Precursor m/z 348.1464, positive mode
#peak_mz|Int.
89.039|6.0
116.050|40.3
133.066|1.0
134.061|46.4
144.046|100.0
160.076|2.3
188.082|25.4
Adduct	[M+H]+
Formula	C19H17N5O2
Fragments	188.082 C10H10N3O+; 144.046 C9H6NO+; 134.061 C8H8NO+; 116.050 C8H6N+; 89.039 C7H5+
Smiles	COc1ccc(-c2nc(CNC(=O)c3cccc(CC#N)c3)n[nH]2)cc1
Instrument	Bruker timsTOF Pro 2
Collision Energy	40 eV
Ccs	191.2
